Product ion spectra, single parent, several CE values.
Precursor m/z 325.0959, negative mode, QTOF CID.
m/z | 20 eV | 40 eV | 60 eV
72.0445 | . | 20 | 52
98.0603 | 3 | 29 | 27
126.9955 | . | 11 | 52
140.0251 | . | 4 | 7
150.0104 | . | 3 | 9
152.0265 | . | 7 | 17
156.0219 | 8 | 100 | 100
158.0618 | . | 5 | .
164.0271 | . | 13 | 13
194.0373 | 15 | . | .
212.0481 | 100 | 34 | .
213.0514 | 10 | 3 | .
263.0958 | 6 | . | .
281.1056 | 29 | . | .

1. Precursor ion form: [M-H]-
2. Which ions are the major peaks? 281.1056 C14H18ClN2O2-, 212.0481 C10H11ClNO2-, 194.0373 C10H9ClNO-, 164.0271 C9H7ClN-, 152.0265 C8H7ClN-, 98.0603 C5H8NO-, 72.0445 C3H6NO-
3. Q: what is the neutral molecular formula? C15H19ClN2O4
4. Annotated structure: CC(C(=O)O)C(=O)NCc1cc(Cl)ccc1N1CCOCC1
